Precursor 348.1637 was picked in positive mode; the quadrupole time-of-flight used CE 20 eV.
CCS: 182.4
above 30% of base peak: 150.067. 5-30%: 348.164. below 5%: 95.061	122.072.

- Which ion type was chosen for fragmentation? [M+H]+
- Mass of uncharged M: 347.1558
- Possible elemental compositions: C17H19F2N5O (+1.9 ppm), C15H24F2N3O2P (-2.9 ppm), C11H22ClN9O2 (-6.0 ppm); 49 CHNOPSFCl formulas within 10 ppm
- Which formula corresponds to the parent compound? C17H19F2N5O
- Report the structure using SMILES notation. CN(C)c1cnc(C(=O)N2CCN(c3cccc(F)c3F)CC2)cn1
